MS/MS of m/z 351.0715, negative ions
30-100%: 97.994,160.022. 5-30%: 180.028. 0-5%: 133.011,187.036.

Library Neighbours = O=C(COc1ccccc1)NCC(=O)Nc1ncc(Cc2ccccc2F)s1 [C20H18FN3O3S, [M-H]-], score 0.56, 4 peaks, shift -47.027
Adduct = [M-H]-
Formula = C18H13FN4OS
Fragments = 97.994 C3H2N2S-
Smiles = O=C(N=c1sccn1Cc1ccccc1F)c1c[nH]c2ncccc12
Instrument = Bruker timsTOF Pro 2
Collision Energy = 40 eV
Ccs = 184.2
